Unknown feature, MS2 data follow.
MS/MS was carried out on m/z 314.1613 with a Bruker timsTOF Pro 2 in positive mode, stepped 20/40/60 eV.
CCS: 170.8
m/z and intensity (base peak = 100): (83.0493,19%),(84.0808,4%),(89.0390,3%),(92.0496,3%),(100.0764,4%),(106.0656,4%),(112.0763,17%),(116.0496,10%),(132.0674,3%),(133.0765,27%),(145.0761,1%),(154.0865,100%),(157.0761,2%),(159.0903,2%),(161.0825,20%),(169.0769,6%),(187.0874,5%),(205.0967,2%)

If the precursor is [M+H]+, then M = 314.1613 - 1.0073 = 313.1540 Da.
Accurate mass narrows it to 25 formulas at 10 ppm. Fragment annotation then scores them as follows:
C16H19N5O2 +0.5 ppm, 99%
C13H20FN5O3 -3.2 ppm, 94%
C14H24N3O3P -4.8 ppm, 94%
Preferred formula C16H19N5O2 -- +0.5 ppm, RDBE 10, strongest fragment support.
My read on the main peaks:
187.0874 C11H11N2O+, loss of C5H9N3O
169.0769 C11H9N2+, loss of C5H11N3O2
161.0825 C8H9N4+, loss of C8H11NO2
154.0865 C8H12NO2+, loss of C8H8N4
133.0765 C8H9N2+, loss of C8H11N3O2
116.0496 C8H6N+, loss of C8H14N4O2
112.0763 C6H10NO+, loss of C10H10N4O
100.0764 C5H10NO+, loss of C11H10N4O
83.0493 C5H7O+, loss of C11H13N5O
Annotated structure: 3-(cyclobutylformamido)-N-[2-(1H-1,2,3-triazol-1-yl)phenyl]propanamide (C16H19N5O2), O=C(CCNC(=O)C1CCC1)Nc1ccccc1-n1ccnn1
